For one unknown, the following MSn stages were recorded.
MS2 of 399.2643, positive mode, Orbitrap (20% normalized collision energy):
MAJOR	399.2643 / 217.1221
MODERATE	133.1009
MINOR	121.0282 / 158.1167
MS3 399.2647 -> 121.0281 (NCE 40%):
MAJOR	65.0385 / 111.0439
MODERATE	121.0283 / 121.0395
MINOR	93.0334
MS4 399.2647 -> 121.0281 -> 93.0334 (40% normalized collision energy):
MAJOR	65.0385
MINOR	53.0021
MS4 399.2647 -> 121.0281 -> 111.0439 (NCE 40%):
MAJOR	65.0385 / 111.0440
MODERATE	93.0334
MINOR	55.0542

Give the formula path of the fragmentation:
C24H35N2O3+ -(C17H30N2O)-> C7H5O2+ -(CO)-> C6H5O+
1. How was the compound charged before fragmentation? [M+H]+
2. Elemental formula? C24H34N2O3
3. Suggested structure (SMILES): O=C(c1ccc(OCC2CCCCC2)cc1)N1CC2(CCNCC2)C2COCC21
4. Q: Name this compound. rac-(3aR,6aS)-1-[4-(cyclohexylmethoxy)benzoyl]-hexahydrospiro[furo[3,4-b]pyrrole-3,4'-piperidine]
